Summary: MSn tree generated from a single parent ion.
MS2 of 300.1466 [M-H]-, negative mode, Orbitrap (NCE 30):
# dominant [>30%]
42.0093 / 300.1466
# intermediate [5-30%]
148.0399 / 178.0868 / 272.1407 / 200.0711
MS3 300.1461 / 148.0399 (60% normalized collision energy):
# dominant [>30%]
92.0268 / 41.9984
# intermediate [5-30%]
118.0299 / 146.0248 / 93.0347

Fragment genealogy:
C15H18N5O2-, minus C7H12N4 gives C8H6NO2-
Composition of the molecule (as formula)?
C15H19N5O2
Translate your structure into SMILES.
[nH]1nnc(C2CCN(C(=O)c3ccc(OC(C)C)cc3)C2)n1
